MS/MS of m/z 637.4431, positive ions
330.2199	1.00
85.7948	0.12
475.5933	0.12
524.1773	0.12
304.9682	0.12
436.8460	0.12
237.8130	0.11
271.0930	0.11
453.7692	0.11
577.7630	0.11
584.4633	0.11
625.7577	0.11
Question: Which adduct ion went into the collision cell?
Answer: [2M+Na]+
Question: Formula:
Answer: C17H29N3O2
Question: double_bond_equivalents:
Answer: 5
Question: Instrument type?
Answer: Bruker timsTOF Pro 2
Question: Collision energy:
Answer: 20/40/60 eV combined
Question: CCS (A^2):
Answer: 255.3
